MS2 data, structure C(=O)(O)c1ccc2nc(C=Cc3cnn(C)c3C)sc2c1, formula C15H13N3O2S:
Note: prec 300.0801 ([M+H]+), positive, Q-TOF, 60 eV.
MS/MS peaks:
105.0457/43%
109.0116/100%
172.0237/58%
173.0302/60%
186.0374/28%
197.0304/62%
198.0329/43%
210.0377/49%
213.0517/34%
217.0204/85%
223.0338/36%
230.0284/39%
256.0440/31%
257.0390/47%
270.0345/32%
284.0485/39%
CCS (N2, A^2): 173.8
